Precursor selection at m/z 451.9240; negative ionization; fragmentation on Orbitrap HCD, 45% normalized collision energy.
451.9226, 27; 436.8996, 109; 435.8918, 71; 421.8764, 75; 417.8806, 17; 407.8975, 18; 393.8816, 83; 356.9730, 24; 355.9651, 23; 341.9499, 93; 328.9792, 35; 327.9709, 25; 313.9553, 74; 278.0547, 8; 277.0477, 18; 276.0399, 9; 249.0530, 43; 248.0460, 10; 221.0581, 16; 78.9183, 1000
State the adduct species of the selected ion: [M-H]-. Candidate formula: C16H13Br2N3O3. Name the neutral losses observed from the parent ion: CH3 (a methyl radical) to 436.8996. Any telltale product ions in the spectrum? 78.9183 = bromide. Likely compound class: Benzodiazines. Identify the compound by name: WHI-P97. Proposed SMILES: COc1cc2ncnc(Nc3cc(Br)c(O)c(Br)c3)c2cc1OC.
